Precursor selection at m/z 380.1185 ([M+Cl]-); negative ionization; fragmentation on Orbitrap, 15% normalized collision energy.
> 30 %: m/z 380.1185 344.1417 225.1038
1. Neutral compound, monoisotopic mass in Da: 345.1477
2. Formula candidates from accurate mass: C16H22F3N3S (+1.3 ppm), C15H21F2N3O4 (-2.6 ppm), C21H19N3O2 (+4.0 ppm), C15H27ClF3NS (-4.0 ppm), C17H25ClFNO3 (-4.6 ppm); 28 CHNOPSFCl formulas within 5 ppm
3. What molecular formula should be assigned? C21H19N3O2
4. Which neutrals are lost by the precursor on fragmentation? ClH (hydrogen chloride) to 344.1417
5. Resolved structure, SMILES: CN(C(=O)c1cccc(NC(=O)Nc2ccccc2)c1)c1ccccc1
6. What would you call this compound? 3-[(anilinocarbonyl)amino]-N-methyl-N-phenylbenzamide
